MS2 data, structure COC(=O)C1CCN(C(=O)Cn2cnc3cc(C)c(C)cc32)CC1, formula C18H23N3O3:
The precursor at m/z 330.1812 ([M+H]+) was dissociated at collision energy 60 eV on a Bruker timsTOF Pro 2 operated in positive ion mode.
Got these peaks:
  [67.042, 5]
  [80.050, 10]
  [81.034, 18]
  [81.057, 3]
  [82.066, 100]
  [96.082, 11]
  [105.071, 6]
  [113.061, 39]
  [117.058, 4]
  [124.077, 3]
  [131.061, 4]
  [132.081, 9]
  [144.069, 6]
  [145.076, 6]
  [156.103, 20]
  [159.092, 66]
  [187.086, 4]
CCS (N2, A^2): 183.2
